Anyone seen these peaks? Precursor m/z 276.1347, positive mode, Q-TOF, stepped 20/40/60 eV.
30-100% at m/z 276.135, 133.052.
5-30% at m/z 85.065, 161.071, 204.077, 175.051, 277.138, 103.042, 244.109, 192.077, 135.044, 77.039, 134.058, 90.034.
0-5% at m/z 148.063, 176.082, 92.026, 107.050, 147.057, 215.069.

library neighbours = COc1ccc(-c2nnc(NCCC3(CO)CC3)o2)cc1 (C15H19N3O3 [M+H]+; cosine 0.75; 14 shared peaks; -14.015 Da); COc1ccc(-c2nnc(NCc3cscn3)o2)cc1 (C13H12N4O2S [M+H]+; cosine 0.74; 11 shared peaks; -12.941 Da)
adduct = [M+H]+
formula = C14H17N3O3
precursor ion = C14H18N3O3+
fragments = 244.109 C13H14N3O2+, 204.077 C10H10N3O2+, 192.077 C9H10N3O2+, 176.082 C9H10N3O+, 175.051 C9H7N2O2+, 148.063 C8H8N2O+, 85.065 C5H9O+, 77.039 C6H5+
diagnostic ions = 77.039 = phenyl
smiles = COc1ccc(-c2nnc(N3CC(C)(OC)C3)o2)cc1
